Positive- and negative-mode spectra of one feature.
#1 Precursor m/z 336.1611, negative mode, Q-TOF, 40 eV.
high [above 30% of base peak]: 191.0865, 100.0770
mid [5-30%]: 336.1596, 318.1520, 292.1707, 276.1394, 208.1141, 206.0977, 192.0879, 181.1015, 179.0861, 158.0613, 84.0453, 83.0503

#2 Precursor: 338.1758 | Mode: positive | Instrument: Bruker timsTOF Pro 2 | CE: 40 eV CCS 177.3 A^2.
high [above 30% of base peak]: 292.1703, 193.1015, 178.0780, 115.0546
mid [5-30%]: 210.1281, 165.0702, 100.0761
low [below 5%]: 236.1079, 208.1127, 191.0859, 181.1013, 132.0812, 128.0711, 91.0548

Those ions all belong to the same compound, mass 337.1684 from 336.1611 as [M-H]-; 337.1685 from 338.1758 as [M+H]+.
FORMULA	C21H23NO3
FRAGMENTS	from the [M-H]- precursor, 276.1394 C19H18NO-, 208.1141 C15H14N-, 191.0865 C15H11-, 100.0770 C5H10NO-, 83.0503 C5H7O-
SMILES	CC(CC(=O)O)CC(=O)N1Cc2ccccc2C(c2ccccc2)C1
NAME	3-methyl-5-oxo-5-(4-phenyl-1,2,3,4-tetrahydroisoquinolin-2-yl)pentanoic acid
